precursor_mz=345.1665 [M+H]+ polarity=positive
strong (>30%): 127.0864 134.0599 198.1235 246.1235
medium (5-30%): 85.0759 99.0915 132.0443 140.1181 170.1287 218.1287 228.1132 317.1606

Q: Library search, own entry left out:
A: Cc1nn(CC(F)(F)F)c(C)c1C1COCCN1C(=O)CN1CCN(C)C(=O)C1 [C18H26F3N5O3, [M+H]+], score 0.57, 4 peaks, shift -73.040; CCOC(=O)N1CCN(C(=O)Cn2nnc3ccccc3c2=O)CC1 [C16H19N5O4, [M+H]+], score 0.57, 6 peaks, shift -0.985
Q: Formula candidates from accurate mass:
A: C16H20N6O3 (-1.4 ppm), C10H21N10O2P (+1.6 ppm), C13H29FN2O3S2 (-3.3 ppm); 30 CHNOPSFCl formulas within 5 ppm
Q: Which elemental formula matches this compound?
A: C16H20N6O3
Q: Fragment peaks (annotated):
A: 198.1235 C9H16N3O2+, 170.1287 C8H16N3O+, 127.0864 C6H11N2O+, 99.0915 C5H11N2+, 85.0759 C4H9N2+
Q: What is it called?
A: N-ethyl-4-[2-(4-oxo-3,4-dihydro-1,2,3-benzotriazin-3-yl)acetyl]piperazine-1-carboxamide
Q: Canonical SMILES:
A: CCNC(=O)N1CCN(C(=O)Cn2nnc3ccccc3c2=O)CC1
Q: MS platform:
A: Orbitrap ID-X
Q: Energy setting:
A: NCE 15
